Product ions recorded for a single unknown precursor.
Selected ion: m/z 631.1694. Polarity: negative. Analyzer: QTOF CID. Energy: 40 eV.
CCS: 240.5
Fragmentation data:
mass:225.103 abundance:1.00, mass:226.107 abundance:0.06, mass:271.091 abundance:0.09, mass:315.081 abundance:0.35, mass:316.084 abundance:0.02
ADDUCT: [2M-H]-
FORMULA: C16H16N2O3S
GROUPS: carboxylic acid, amide, thioether, benzene ring, pyridine
SMILES: Cc1cc(C(=O)NC2(C(=O)O)CCSC2)c2ccccc2n1
